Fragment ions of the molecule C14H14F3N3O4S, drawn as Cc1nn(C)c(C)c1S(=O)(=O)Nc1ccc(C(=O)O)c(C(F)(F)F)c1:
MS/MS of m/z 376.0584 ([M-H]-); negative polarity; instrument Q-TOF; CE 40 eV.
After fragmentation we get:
332.0693 999
184.0217 972
356.0537 458
308.0522 338
159.0298 225
376.0590 209
172.0316 207
160.0380 180
CCS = 177.8
